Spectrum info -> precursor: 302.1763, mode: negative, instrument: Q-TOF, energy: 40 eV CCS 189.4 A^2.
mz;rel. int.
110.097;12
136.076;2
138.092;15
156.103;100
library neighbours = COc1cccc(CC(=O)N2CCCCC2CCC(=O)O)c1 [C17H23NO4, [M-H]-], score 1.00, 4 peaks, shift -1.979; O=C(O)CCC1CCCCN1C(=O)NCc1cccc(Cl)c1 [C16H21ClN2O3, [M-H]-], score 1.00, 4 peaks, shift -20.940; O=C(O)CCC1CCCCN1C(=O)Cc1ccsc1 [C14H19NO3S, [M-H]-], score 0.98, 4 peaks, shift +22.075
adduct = [M-H]-
formula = C18H25NO3
groups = carboxylic acid; amide; benzene ring; piperidine
smiles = O=C(O)CCC1CCCCN1C(=O)CCCc1ccccc1
